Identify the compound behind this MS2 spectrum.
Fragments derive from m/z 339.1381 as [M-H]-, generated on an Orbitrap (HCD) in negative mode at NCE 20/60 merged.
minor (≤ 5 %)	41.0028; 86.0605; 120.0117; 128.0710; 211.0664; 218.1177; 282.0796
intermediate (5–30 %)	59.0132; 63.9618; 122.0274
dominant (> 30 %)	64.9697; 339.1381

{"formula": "C16H24N2O4S", "smiles": "CCCNS(=O)(=O)c1ccc(CCC(=O)N2CCOCC2)cc1"}
